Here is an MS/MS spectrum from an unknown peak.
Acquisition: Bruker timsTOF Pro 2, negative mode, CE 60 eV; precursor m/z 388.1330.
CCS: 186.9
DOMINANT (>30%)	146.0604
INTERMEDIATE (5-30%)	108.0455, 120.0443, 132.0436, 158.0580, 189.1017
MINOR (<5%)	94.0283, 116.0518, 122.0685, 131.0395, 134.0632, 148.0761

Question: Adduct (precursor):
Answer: [M+HCOO]-
Question: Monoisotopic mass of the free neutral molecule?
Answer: 343.1354
Question: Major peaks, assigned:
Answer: 189.1017 C11H13N2O-, 146.0604 C9H8NO-, 132.0436 C8H6NO-, 120.0443 C7H6NO-, 108.0455 C6H6NO-
Question: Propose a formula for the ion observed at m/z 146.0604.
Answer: C9H8NO-
Question: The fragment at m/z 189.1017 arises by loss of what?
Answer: C8H9NO3S
Question: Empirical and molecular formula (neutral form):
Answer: C18H21N3O2S
Question: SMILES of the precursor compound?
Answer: Cc1cscc1CNC(=O)N1CC2CC(C1)c1cccc(=O)n1C2
